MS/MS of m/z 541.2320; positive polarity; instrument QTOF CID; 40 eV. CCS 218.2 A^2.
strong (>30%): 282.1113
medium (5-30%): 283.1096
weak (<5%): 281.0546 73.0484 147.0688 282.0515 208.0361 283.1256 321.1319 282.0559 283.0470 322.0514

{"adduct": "[2M+Na]+", "neutral_mass": "259.1208", "formula": "C15H17NO3", "precursor_ion": "C30H34N2NaO6+", "smiles": "O=C(Nc1ccc2ccoc2c1)C1CCCOCC1"}
